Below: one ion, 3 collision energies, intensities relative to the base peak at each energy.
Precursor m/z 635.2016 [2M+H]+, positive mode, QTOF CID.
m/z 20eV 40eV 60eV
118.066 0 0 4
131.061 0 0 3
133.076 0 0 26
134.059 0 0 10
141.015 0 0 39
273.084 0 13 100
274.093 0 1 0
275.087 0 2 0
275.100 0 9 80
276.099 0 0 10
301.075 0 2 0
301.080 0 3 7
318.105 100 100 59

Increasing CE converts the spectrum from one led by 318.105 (C16H14F2N3O2+) to one led by 273.084 (C15H11F2N2O+).
formula	C16H13F2N3O2
name	5-(2,6-difluorobenzamido)-2,3-dihydro-1H-indole-1-carboxamide
smiles	c1cc(F)c(C(=O)Nc2ccc3c(c2)CCN3C(N)=O)c(F)c1
